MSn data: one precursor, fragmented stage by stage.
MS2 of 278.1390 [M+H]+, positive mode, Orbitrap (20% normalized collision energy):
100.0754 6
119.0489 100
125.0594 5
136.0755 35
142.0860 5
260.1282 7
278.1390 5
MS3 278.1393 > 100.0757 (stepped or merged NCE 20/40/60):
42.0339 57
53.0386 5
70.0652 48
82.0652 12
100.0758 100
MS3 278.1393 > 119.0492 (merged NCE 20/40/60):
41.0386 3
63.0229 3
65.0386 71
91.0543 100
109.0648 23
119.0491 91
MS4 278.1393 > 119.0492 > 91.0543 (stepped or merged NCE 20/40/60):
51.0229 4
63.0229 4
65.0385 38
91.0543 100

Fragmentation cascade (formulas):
C15H20NO4+ -(C10H10O3)-> C5H10NO+
C15H20NO4+ -(C7H13NO3)-> C8H7O+ -(CO)-> C7H7+
Chemical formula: C15H19NO4. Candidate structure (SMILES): Cc1ccc(C(=O)NC2(CC(=O)O)CCOCC2)cc1.
